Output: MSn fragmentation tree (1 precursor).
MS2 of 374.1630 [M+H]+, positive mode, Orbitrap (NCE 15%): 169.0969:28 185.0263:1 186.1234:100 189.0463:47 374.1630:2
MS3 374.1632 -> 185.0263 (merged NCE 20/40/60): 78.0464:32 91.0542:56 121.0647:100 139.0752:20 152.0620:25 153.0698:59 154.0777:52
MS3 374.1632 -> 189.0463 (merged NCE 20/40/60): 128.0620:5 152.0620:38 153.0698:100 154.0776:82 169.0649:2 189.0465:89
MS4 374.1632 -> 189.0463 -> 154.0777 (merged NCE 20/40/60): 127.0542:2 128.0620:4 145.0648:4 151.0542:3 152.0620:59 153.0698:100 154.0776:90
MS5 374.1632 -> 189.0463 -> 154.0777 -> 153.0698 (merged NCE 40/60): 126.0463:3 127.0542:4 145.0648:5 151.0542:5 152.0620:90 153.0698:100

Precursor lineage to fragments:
C20H25ClN3O2+ -(C8H15N3O2)-> C12H10Cl+ -(Cl)-> C12H10+ -(H)-> C12H9+
Formula	C20H24ClN3O2
Smiles	CNC(=O)C1CCCN(C(=O)NC(C)c2ccc(Cl)c3ccccc23)C1
